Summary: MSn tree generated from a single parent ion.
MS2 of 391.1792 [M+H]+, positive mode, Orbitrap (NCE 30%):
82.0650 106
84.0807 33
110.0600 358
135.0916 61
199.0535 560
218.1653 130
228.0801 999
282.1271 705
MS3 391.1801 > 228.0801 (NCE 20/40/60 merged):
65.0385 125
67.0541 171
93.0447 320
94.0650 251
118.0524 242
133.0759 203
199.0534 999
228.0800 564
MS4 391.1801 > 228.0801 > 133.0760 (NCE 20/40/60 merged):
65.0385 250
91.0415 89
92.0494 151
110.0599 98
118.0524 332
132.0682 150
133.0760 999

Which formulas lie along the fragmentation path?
C19H27N4O3S+ -(C10H13NO)-> C9H14N3O2S+ -(CH5NO2S)-> C8H9N2+
Give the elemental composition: C19H26N4O3S
Give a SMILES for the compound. C1CN(S(=O)(=O)c2c3c(nn2C)CCCC3)CCC1Oc1ncccc1C
